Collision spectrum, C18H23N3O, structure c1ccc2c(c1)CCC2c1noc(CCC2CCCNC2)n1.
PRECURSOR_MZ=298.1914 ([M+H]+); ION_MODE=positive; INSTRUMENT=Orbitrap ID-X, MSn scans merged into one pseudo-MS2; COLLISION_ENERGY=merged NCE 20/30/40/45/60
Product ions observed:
63.023/12
65.039/13
80.049/6
81.057/5
89.039/19
91.054/43
96.081/28
115.054/84
117.070/100
140.107/7
182.129/3
298.192/54
